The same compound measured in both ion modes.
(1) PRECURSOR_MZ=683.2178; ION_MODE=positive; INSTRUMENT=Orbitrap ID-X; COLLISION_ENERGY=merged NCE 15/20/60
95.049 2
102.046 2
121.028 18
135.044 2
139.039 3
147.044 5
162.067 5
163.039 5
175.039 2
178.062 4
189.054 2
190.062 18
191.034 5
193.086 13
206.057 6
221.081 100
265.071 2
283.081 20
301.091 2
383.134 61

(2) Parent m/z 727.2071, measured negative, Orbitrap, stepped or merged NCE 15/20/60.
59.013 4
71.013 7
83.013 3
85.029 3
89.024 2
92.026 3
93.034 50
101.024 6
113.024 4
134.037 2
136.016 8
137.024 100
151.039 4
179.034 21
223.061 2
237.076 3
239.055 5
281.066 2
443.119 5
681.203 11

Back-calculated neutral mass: 682.2105 from 683.2178 as [M+H]+; 682.2089 from 727.2071 as [M+HCOO]-.
Composition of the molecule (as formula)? C31H38O17
Assign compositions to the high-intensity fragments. from the [M+HCOO]- precursor, 179.034 C9H7O4-, 137.024 C7H5O3-, 136.016 C7H4O3-, 93.034 C6H5O-, 71.013 C3H3O2-
Molecule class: Hydroxycinnamic acids and derivatives
So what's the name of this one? Tenuifoliside A
2D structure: COc1c(OC)cc(C=CC(=O)OC2C(O)C(CO)OC2(CO)OC2OC(COC(=O)c3ccc(O)cc3)C(O)C(O)C2O)cc1OC
